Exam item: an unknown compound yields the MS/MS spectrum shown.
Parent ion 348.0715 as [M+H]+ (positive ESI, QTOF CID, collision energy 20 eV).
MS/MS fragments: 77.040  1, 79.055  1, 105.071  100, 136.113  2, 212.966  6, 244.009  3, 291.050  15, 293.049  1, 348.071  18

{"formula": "C16H18BrN3O", "groups": "urea, benzene ring, pyridine, aryl bromide", "smiles": "n1c(NC(=O)N(C)Cc2ccc(C)cc2)ccc(Br)c1C"}
